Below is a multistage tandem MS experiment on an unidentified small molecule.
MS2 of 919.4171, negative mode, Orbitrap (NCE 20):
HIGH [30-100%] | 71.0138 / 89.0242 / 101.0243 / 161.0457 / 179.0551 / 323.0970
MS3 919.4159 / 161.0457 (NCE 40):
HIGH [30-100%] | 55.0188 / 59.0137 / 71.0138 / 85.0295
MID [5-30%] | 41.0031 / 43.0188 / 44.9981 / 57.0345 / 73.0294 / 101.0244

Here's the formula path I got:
C43H67O21-, minus C37H58O16 gives C6H9O5-
Precursor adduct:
[M+HCOO]-
Determine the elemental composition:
C42H66O19
In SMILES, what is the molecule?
C1CC2C(CCC3CC(OC4OC(C)C(OC5OC(CO)C(OC6OC(CO)C(O)C(O)C6O)C(O)C5O)C(OC)C4O)CCC32C)C2(O)CCC3C4(COC(=O)C4)OCC132
